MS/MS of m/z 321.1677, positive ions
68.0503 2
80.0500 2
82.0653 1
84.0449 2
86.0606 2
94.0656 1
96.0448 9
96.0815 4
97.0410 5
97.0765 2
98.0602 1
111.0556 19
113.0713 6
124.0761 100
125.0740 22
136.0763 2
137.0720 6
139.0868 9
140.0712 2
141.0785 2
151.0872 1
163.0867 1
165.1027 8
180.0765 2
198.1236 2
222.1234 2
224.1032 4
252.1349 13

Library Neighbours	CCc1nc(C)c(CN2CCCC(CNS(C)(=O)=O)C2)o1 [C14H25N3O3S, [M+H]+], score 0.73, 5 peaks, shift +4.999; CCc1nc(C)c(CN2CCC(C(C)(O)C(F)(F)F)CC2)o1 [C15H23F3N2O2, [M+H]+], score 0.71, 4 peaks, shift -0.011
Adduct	[M+H]+
Candidate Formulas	C14H20N6O3 (+2.3 ppm), C13H25ClN4O3 (-3.4 ppm), C8H22F2N6O5 (-4.8 ppm), C18H24O5 (-6.1 ppm); 34 CHNOPSFCl formulas within 10 ppm
Formula	C14H20N6O3
Fragments	252.1349 C12H18N3O3+; 139.0868 C7H11N2O+; 124.0761 C7H10NO+; 111.0556 C5H7N2O+; 96.0448 C5H6NO+
Groups	amide; alcohol; pyrrolidine; pyrazole
Smiles	CCn1cc(OC2CN(C(=O)CCn3ccnn3)CC2O)cn1
Instrument	Bruker timsTOF Pro 2
Collision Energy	40 eV
Ccs	166.2
